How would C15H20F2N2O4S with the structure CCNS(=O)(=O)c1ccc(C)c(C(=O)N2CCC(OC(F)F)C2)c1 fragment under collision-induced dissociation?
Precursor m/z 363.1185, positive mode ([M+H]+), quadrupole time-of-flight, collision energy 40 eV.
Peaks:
89.0387 113 "C7H5+" | 91.0544 217 "C7H7+" | 107.0485 66 | 117.0341 92 | 118.0415 119 "C8H6O+" | 119.0493 717 "C8H7O+" | 134.0363 125 | 134.0969 325 "C9H12N+" | 135.0442 234 | 158.0967 146 "C11H12N+" | 183.0114 535 "C8H7O3S+" | 186.0920 108 | 187.0982 77 | 201.0022 252 | 226.0537 1000 "C10H12NO3S+" | 254.0986 83 "C13H14F2NO2+"
